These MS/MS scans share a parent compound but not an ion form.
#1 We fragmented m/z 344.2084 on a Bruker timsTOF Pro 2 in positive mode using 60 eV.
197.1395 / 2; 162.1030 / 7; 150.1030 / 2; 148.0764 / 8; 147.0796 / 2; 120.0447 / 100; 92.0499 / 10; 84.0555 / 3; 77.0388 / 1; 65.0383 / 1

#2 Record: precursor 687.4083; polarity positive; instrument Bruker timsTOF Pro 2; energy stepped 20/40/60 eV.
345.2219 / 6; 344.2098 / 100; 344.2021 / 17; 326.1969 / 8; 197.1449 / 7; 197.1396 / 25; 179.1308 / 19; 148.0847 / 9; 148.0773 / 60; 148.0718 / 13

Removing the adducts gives 343.2011 from 344.2084 as [M+H]+; 343.2005 from 687.4083 as [2M+H]+.
- Identify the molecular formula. C18H25N5O2
- Fragment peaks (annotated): from the [M+H]+ precursor, 162.1030 C9H12N3+, 148.0764 C9H10NO+, 120.0447 C7H6NO+, 92.0499 C6H6N+, 84.0555 C3H6N3+
- Identify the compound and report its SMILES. Cn1cnnc1C1CC(O)C(CNC(=O)c2cc[nH]c2C2CCC2)C1
